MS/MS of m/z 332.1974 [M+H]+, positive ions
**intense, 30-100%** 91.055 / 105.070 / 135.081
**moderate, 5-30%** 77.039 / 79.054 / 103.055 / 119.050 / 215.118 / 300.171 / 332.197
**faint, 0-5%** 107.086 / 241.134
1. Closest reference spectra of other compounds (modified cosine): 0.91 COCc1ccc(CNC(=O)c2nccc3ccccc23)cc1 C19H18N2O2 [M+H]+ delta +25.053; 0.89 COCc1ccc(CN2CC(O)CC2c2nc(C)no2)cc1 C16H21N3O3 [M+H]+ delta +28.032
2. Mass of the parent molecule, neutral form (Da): 331.1896
3. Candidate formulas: C18H25N3O3 (+1.6 ppm), C15H26FN3O4 (-1.8 ppm), C12H27F2N3O5 (-5.3 ppm), C16H22FN7 (-5.9 ppm), C18H28ClF2N (+6.9 ppm); 23 CHNOPSFCl formulas within 10 ppm
4. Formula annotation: C18H25N3O3
5. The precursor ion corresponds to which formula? C18H26N3O3+
6. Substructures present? methoxy, secondary amine, benzene ring, pyrazole
7. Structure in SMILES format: CCn1cc(OC2COCC2NCc2ccc(COC)cc2)cn1
8. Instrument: Bruker timsTOF Pro 2
9. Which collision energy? stepped 20/40/60 eV
10. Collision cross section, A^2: 183.9
